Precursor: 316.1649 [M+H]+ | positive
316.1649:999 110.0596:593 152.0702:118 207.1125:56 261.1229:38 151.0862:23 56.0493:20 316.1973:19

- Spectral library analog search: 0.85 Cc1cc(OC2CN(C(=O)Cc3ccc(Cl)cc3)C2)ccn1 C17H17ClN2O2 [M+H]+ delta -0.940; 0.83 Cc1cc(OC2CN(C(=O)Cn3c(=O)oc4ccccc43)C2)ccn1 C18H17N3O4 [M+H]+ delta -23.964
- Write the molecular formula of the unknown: C17H21N3O3
- What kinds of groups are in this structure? amide; pyridine
- Give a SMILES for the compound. Cc1cc(OC2CN(C(=O)CCc3c(C)noc3C)C2)ccn1
- Instrument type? Orbitrap ID-X
- Which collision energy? NCE 20
